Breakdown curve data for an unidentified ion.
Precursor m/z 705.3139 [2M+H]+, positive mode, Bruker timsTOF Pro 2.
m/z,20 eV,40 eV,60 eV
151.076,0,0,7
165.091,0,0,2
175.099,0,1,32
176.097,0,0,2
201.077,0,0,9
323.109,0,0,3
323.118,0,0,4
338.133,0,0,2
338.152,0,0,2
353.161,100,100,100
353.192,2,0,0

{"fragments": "353.161 C19H21N4O3+; 175.099 C9H11N4+", "formula": "C19H20N4O3", "smiles": "n1cn(C)c(-c2cccc(NC(=O)Cc3cc(OC)ccc3OC)c2)n1"}
